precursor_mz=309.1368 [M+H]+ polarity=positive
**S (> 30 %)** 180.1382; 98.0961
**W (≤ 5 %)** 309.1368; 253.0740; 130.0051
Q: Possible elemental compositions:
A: C16H21ClN2O2 (+1.2 ppm), C12H14F2N8 (-4.6 ppm), C10H16N10S (+4.9 ppm); 18 CHNOPSFCl formulas within 5 ppm
Q: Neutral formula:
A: C16H21ClN2O2
Q: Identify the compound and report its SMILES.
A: Clc1cnccc1OCC1CCN(C(=O)CC2CC2)CC1
Q: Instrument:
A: Orbitrap ID-X
Q: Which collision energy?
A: 15% (normalized)
